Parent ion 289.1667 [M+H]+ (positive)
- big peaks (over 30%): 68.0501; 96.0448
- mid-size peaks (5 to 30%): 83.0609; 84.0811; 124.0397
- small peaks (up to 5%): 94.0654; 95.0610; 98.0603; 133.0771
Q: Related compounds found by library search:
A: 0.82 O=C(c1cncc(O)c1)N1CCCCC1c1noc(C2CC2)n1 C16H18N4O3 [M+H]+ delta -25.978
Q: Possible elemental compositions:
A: C15H20N4O2 (+2.8 ppm), C14H25ClN2O2 (-3.6 ppm), C15H28OS2 (+4.4 ppm); 16 CHNOPSFCl formulas within 10 ppm
Q: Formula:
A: C15H20N4O2
Q: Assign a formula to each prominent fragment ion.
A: 124.0397 C6H6NO2+, 96.0448 C5H6NO+, 95.0610 C5H7N2+, 84.0811 C5H10N+, 83.0609 C4H7N2+, 68.0501 C4H6N+
Q: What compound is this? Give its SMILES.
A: Cc1nc(C)c(C(=O)N2CCCCC2c2ccnn2C)o1
Q: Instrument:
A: Bruker timsTOF Pro 2
Q: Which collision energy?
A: 60 eV
Q: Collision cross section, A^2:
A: 172.1
